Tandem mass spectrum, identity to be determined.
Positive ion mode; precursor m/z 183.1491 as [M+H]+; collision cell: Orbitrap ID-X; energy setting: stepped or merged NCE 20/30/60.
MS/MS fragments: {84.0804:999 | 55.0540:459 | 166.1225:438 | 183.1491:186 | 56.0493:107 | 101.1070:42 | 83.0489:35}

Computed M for [M+H]+: 183.1491 - 1.0073 = 182.1418
Only C10H18N2O satisfies the 5 ppm criterion, deviating by -0.5 ppm (RDBE 3).
Taking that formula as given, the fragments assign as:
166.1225 C10H16NO+, loss of ammonia (H3N)
101.1070 C5H13N2+, loss of C5H6O
84.0804 C5H10N+, loss of C5H9NO; tetrahydropyridinium (piperidine type)
83.0489 C5H7O+, loss of C5H12N2
56.0493 C3H6N+, loss of C7H13NO
55.0540 C4H7+, loss of C6H12N2O
Which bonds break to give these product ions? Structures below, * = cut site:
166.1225 *C1CCCN(C(=O)C2CCC2)C1
101.1070 *N1CCCC(N)C1
83.0489 *C(=O)C1CCC1
55.0540 *C1CCC1
Matched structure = 1-Cyclobutanecarbonylpiperidin-3-amine, C10H18N2O, N1(C(=O)C2CCC2)CCCC(N)C1
